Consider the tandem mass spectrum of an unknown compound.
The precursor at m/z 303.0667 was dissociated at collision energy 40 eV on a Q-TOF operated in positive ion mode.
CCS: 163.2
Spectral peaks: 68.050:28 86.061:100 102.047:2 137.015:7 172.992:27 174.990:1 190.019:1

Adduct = [M+H]+
Formula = C13H16Cl2N2O2
Smiles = O=C(NCCc1cccc(Cl)c1Cl)C1CC(O)CN1
Name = N-[2-(2,3-dichlorophenyl)ethyl]-4-hydroxypyrrolidine-2-carboxamide
